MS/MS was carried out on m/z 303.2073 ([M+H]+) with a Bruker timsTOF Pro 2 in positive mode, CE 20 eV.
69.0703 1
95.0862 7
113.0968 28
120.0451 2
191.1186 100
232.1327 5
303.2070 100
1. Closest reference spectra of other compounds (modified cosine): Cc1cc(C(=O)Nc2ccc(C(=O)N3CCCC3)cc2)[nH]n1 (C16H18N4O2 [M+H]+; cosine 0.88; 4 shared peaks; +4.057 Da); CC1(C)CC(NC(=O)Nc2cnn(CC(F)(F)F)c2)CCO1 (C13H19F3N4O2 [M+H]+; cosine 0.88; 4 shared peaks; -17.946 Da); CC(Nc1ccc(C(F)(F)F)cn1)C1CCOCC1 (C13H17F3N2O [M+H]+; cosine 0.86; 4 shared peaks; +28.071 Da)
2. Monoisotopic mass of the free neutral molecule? 302.1994
3. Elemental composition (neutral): C18H26N2O2
4. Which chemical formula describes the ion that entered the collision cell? C18H27N2O2+
5. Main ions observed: 191.1186 C11H15N2O+, 113.0968 C7H13O+, 95.0862 C7H11+
6. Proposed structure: c1c(NC(C)C2CCOCC2)cccc1C(=O)N1CCCC1
